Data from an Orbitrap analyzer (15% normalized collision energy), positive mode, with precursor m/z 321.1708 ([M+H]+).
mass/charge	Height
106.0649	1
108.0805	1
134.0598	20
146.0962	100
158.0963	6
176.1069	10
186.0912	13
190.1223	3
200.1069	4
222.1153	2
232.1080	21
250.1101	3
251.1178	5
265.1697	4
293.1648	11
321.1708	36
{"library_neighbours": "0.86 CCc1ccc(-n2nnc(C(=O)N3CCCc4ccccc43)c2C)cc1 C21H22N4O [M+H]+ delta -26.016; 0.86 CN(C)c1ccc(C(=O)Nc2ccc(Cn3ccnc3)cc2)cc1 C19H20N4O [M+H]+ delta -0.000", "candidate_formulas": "C15H25FO6 (0.0 ppm), C19H20N4O (-0.6 ppm), C11H22ClFN8 (-1.5 ppm), C8H22F2N6O5 (+4.8 ppm); 15 CHNOPSFCl formulas within 5 ppm", "formula": "C19H20N4O", "precursor_ion": "C19H21N4O+", "smiles": "CCCc1c(C(=O)N(C)c2ccccc2)nnn1-c1ccccc1"}
